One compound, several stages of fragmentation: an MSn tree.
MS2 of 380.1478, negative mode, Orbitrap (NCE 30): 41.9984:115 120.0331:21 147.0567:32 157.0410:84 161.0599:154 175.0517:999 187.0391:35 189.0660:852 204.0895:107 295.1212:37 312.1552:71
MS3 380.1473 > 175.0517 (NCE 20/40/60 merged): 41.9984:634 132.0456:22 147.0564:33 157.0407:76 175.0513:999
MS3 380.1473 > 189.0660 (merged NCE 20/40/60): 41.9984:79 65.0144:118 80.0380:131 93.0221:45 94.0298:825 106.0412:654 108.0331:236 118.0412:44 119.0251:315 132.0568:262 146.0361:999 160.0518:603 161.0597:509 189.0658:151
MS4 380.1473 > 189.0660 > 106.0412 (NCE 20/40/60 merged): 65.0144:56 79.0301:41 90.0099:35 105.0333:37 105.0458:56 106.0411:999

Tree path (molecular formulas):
C18H18N7O3- -(C9H11N5O)-> C9H7N2O2-
- Which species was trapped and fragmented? [M-H]-
- Assigned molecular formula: C18H19N7O3
- Elucidated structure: COc1ccc(NC(=O)NCc2cccc(C(N)=O)c2)cc1-n1nnnc1C
